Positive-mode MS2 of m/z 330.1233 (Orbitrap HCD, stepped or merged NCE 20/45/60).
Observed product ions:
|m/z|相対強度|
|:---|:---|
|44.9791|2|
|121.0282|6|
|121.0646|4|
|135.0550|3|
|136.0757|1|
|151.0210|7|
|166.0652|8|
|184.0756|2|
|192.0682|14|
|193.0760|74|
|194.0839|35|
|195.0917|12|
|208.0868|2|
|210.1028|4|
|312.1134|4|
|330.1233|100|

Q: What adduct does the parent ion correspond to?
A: [M+H]+
Q: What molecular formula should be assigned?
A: C20H15N3O2
Q: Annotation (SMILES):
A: c1ccc2nc3ccccc3c(NNC(=O)c3ccc(O)cc3)c2c1
